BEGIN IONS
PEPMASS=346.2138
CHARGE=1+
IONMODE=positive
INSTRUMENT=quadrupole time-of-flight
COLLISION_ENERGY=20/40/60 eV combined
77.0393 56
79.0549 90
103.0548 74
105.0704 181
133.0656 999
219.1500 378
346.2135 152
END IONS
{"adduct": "[M+H]+", "neutral_mass": "345.2052", "formula": "C19H27N3O3", "fragments": "219.1500 C13H19N2O+, 133.0656 C9H9O+, 105.0704 C8H9+", "smiles": "CCc1ccc(C(=O)N2CCN(C(=O)NCC3CCCO3)CC2)cc1", "name": "4-(4-ethylbenzoyl)-N-[(oxolan-2-yl)methyl]piperazine-1-carboxamide"}
